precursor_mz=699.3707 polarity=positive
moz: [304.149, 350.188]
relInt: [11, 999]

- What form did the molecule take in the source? [2M+H]+
- what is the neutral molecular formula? C18H24FN3O3
- Instrument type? Bruker timsTOF Pro 2
- CE: 20 eV
- Collision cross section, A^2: 259.3
